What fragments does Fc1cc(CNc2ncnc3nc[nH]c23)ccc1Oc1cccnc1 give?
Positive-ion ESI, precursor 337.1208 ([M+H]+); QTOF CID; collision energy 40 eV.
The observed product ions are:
BIG PEAKS, 30-100%	202.0669
MID-SIZE PEAKS, 5-30%	78.0339, 125.0404, 154.0657, 174.0722
SMALL PEAKS, 0-5%	147.0612, 148.0626, 182.0606
Ion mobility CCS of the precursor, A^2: 180.5
